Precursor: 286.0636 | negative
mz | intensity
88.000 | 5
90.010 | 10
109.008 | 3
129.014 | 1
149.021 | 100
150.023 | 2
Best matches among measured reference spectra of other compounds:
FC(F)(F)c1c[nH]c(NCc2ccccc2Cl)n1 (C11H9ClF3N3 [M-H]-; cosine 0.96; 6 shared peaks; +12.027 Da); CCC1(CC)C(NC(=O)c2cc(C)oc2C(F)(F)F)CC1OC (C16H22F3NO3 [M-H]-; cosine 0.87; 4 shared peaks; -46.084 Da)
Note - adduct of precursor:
[M-H]-
Anyone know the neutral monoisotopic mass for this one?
287.0704
Possible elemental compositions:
C12H12F3N3S (+1.6 ppm), C8H11FN7O2P (+4.5 ppm), C12H15FNO4P (-4.9 ppm); 41 CHNOPSFCl formulas within 10 ppm
Formula:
C12H12F3N3S
Putative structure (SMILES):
CSc1ccc(CNc2nc(C(F)(F)F)c[nH]2)cc1
Assigned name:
N-{[4-(methylsulfanyl)phenyl]methyl}-4-(trifluoromethyl)-1H-imidazol-2-amine
MS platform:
Bruker timsTOF Pro 2
Which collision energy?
40 eV
CCS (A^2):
164.4
